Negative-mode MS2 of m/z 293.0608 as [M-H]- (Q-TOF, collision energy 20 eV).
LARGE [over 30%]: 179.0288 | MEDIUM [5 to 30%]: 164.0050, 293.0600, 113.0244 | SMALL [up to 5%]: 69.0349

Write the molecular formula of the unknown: C13H14N2O4S. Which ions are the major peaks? 179.0288 C8H7N2OS-; 164.0050 C7H4N2OS-; 113.0244 C5H5O3-. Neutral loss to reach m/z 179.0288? C5H6O3. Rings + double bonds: 8. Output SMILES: COc1ccc2nc(NC(=O)CCCC(=O)O)sc2c1.
